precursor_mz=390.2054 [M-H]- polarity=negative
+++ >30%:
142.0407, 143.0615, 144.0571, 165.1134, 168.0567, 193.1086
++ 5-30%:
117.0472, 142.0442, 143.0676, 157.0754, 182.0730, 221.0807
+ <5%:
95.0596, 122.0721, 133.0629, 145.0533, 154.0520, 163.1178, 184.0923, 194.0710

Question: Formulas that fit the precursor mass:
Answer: C21H25N7O (+1.6 ppm), C20H35ClFNOS (+3.8 ppm), C15H27F2N7O3 (-4.3 ppm), C13H26FN9O4 (+8.9 ppm); 58 CHNOPSFCl formulas within 10 ppm
Question: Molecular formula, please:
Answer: C21H25N7O
Question: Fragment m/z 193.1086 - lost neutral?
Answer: C12H11N3
Question: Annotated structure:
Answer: Cc1nc(C(=O)N(C)C)nc(N2CCC(Nc3nccc4ccncc34)C2)c1C
Question: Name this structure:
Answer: N,N,4,5-tetramethyl-6-[(3R)-3-[(2,7-naphthyridin-1-yl)amino]pyrrolidin-1-yl]pyrimidine-2-carboxamide
Question: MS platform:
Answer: Bruker timsTOF Pro 2
Question: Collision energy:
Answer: 60 eV
Question: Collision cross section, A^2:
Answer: 204.5
